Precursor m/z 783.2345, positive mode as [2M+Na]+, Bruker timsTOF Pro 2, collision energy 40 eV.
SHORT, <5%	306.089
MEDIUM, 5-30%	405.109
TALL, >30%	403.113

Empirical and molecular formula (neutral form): C18H24N2O3S2
